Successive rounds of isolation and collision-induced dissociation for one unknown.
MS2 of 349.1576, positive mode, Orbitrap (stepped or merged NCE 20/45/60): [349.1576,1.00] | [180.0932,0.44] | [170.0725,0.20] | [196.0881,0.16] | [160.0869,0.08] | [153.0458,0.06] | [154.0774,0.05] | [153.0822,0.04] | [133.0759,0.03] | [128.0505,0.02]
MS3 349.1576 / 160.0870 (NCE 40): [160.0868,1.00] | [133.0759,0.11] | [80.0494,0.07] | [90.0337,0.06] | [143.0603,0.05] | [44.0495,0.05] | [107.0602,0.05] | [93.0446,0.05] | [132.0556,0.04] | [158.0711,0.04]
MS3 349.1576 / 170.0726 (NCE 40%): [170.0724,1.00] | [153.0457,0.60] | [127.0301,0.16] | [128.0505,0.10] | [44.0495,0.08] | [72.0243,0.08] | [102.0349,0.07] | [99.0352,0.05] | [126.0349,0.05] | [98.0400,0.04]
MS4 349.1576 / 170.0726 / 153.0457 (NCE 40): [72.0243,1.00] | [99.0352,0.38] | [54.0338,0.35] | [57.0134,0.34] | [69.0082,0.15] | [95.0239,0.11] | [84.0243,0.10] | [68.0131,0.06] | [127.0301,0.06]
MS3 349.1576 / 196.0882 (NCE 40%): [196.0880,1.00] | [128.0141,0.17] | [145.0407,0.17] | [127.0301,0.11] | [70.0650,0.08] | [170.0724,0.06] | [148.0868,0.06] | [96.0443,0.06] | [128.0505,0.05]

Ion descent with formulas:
C16H19F2N6O+, minus C7H9F2N3O gives C9H10N3+
C16H19F2N6O+, minus C9H10FN3 gives C7H9FN3O+, minus H3N gives C7H6FN2O+
C16H19F2N6O+, minus C7H8FN3 gives C9H11FN3O+
{"adduct": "[M+H]+", "formula": "C16H18F2N6O", "smiles": "Cc1nc(N2CCN(c3ncnc(C4CC4)c3F)CC2)[nH]c(=O)c1F"}
